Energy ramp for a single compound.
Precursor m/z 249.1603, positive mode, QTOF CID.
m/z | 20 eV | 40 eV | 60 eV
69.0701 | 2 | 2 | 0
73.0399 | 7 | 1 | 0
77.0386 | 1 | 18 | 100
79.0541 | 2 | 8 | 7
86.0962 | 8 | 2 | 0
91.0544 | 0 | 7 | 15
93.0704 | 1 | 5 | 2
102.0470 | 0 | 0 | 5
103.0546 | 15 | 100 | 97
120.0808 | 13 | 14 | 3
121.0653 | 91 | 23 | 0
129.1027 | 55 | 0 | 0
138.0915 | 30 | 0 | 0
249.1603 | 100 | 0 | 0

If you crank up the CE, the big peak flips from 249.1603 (C14H21N2O2+) to 77.0386 (C6H5+).
- Determine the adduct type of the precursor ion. [M+H]+
- List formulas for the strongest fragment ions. 138.0915 C8H12NO+; 129.1027 C6H13N2O+; 121.0653 C8H9O+; 120.0808 C8H10N+; 103.0546 C8H7+; 91.0544 C7H7+; 77.0386 C6H5+
- Give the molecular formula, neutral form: C14H20N2O2
- Name: 3-(2-cyclopropylethyl)-1-(2-hydroxy-1-phenylethyl)urea
- What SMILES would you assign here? O=C(NCCC1CC1)NC(CO)c1ccccc1
